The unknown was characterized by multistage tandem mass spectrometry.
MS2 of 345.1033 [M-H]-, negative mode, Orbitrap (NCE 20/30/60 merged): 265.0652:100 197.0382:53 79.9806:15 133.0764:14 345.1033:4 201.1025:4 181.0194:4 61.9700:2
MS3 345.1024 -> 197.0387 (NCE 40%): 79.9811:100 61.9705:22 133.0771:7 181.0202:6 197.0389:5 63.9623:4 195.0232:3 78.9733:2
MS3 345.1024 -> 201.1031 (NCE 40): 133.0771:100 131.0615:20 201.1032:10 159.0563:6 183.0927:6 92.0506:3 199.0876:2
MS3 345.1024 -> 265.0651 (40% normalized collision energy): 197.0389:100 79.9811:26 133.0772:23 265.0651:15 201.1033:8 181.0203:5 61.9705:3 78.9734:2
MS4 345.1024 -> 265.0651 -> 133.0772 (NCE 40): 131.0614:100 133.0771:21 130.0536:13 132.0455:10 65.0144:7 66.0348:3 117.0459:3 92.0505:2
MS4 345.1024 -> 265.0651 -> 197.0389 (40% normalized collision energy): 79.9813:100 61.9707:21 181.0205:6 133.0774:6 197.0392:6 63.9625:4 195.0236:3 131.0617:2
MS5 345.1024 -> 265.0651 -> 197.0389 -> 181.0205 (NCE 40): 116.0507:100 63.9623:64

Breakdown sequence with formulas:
C16H17N4O3S- -(C8H8N2O)-> C8H9N2O2S-
C16H17N4O3S- -(C4H4N2)-> C12H13N2O3S- -(C4H4O)-> C8H9N2O2S- -(H2N)-> C8H7NO2S-
Formula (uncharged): C16H18N4O3S. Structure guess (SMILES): O=C(C1CC1)N1CCc2ccc(S(=O)(=O)NCc3ccn[nH]3)cc21.
